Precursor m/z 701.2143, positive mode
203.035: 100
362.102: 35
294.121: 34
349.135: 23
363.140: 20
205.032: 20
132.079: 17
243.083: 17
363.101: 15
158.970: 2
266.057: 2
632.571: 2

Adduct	[2M+Na]+
Neutral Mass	339.1140
Formula	C16H21NO5S
Rdbe	7
Smiles	c1cccc2c1CCN(C(=O)CS(=O)(=O)CC(C)C)C2C(=O)O
Instrument	Bruker timsTOF Pro 2
Collision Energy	60 eV
Ccs	252.0
